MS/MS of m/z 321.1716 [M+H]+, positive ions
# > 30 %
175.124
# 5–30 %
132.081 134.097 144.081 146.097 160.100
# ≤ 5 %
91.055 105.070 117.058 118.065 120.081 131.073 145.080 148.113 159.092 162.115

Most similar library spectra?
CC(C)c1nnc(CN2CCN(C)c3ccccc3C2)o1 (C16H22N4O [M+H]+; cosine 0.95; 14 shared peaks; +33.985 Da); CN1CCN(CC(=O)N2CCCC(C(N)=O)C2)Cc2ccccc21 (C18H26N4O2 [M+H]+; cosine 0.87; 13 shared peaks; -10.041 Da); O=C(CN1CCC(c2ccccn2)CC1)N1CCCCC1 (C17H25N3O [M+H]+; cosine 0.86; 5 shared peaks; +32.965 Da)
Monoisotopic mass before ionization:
320.1637
Provide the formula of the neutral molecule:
C19H20N4O
Present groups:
tertiary amine, aniline nitrogen, benzene ring
Write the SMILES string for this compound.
CN1CCN(Cc2nnc(-c3ccccc3)o2)Cc2ccccc21
Identity:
1-methyl-4-[(5-phenyl-1,3,4-oxadiazol-2-yl)methyl]-2,3,4,5-tetrahydro-1H-1,4-benzodiazepine
MS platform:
Bruker timsTOF Pro 2
Energy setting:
40 eV
Collision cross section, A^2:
177.6
